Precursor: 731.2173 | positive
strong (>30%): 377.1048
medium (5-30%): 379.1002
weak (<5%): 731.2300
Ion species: [2M+Na]+. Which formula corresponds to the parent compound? C18H18N4O2S. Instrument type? Bruker timsTOF Pro 2. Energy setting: 20 eV. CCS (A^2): 274.6.
